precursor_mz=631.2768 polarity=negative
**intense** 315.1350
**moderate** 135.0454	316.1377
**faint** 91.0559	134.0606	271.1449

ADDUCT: [2M-H]-
FORMULA: C17H20N2O4
GROUPS: carboxylic acid, amide, benzene ring
SMILES: CCC(NC(=O)Cc1ccc(C(=O)O)cc1)c1c(C)noc1C
INSTRUMENT: Bruker timsTOF Pro 2
COLLISION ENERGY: 40 eV
CCS: 253.0
